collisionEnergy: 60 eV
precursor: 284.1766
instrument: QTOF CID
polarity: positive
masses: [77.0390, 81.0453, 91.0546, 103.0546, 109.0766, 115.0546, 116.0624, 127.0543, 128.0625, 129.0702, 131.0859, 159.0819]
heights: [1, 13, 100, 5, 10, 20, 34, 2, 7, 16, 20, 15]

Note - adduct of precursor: [M+H]+
Formulas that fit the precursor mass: C14H22FN3O2 (-1.0 ppm), C17H21N3O (+3.0 ppm), C13H27ClFNO2 (-7.5 ppm); 14 CHNOPSFCl formulas within 10 ppm
Which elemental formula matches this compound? C17H21N3O
Proposed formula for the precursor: C17H22N3O+
Moieties: amide; benzene ring; imidazole
Top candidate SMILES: C1CCc2cc(C(=O)NCc3nccn3CC)ccc2C1
